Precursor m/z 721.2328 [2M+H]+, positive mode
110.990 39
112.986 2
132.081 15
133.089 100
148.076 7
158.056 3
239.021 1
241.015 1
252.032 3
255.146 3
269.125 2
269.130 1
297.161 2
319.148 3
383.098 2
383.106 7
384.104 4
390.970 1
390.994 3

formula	C18H20N2O4S
fragments	148.076 C9H10NO+; 133.089 C9H11N+; 132.081 C9H10N+
smiles	COc1ccc(NC(C)=O)cc1S(=O)(=O)N1CCCc2ccccc21
instrument	Bruker timsTOF Pro 2
collision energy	60 eV
ccs	256.2
